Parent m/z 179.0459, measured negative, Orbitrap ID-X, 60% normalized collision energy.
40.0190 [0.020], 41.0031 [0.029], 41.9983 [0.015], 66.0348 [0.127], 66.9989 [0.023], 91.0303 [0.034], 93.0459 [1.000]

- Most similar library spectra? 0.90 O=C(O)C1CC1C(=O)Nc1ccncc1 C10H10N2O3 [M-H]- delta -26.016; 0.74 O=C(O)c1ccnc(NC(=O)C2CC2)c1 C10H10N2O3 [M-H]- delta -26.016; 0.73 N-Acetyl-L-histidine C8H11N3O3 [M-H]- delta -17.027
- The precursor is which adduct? [M-H]-
- MolecularFormula: C8H8N2O3
- For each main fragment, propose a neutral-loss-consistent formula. 93.0459 C5H5N2-, 91.0303 C5H3N2-
- Rings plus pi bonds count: 6
- Can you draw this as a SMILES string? CC(=O)Nc1cccc(C(=O)O)n1
- Compound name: 6-Acetamidopicolinic acid
